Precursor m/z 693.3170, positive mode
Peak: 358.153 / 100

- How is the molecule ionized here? [2M+Na]+
- Give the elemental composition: C20H21N3O2
- Molecular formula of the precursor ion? C40H42N6NaO4+
- MS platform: Bruker timsTOF Pro 2
- Collision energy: stepped 20/40/60 eV
- CCS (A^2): 259.9
